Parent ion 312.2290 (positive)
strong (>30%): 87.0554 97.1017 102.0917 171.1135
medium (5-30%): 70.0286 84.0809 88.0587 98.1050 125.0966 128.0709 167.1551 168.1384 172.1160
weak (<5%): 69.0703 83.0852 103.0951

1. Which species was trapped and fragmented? [M+H]+
2. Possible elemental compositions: C9H29N9OS (+0.5 ppm), C16H29N3O3 (+2.7 ppm), C10H30N7O2P (+6.0 ppm), C16H29F4N (-6.1 ppm); 11 CHNOPSFCl formulas within 10 ppm
3. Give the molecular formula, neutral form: C16H29N3O3
4. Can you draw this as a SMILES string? CC1CN(C(=O)NCCNC(=O)CC2CCCCC2)CCO1
5. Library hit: 2-cyclohexyl-N-{2-[(2-methylmorpholine-4-carbonyl)amino]ethyl}acetamide
6. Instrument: Bruker timsTOF Pro 2
7. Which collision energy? 40 eV
8. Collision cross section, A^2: 185.0
